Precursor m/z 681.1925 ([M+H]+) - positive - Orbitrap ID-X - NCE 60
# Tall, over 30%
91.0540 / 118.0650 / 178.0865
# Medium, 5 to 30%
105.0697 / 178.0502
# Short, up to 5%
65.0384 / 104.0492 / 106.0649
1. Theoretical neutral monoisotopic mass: 680.1862
2. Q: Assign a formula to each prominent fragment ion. 178.0865 C10H12NO2+, 118.0650 C8H8N+, 105.0697 C8H9+, 91.0540 C7H7+
3. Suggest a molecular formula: C34H36N2O9S2
4. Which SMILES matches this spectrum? COC(=O)CN(c1ccc(CN(c2ccc(OCc3ccc(C)cc3)c(C(=O)OC)c2)S(=O)(=O)Cc2ccccc2)cc1)S(C)(=O)=O
5. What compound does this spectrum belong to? PTP1B-IN-2
